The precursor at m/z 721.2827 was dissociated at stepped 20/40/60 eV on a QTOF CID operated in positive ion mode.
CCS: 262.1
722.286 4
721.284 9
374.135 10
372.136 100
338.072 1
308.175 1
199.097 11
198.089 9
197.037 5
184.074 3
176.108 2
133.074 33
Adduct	[2M+Na]+
Neutral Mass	349.1460
Formula	C17H23N3O3S
Fragments	198.089 C11H13NNaO+; 133.074 C6H10N2Na+
Smiles	Cc1ccc(OC)c2c1CCCN2S(=O)(=O)c1cn(C(C)C)cn1
